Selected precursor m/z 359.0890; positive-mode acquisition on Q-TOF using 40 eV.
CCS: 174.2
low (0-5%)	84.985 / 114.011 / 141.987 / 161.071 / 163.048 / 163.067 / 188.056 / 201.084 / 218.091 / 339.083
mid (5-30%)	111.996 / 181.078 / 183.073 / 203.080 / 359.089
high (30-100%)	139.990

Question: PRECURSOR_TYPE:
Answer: [M+H]+
Question: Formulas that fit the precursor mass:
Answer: C15H14ClF3N4O (+2.5 ppm), C11H20Cl2F4N2O2 (-5.8 ppm), C18H10F4N4 (-6.8 ppm); 134 CHNOPSFCl formulas within 10 ppm
Question: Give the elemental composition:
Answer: C15H14ClF3N4O
Question: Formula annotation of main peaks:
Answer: 203.080 C9H10F3N2+; 161.071 C9H9N2O+; 139.990 C6H3ClNO+; 114.011 C5H5ClN+
Question: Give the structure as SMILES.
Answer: O=C(c1ccncc1Cl)N1CCCC(c2ncc(C(F)(F)F)[nH]2)C1
Question: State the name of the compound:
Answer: 3-chloro-4-{3-[5-(trifluoromethyl)-1H-imidazol-2-yl]piperidine-1-carbonyl}pyridine
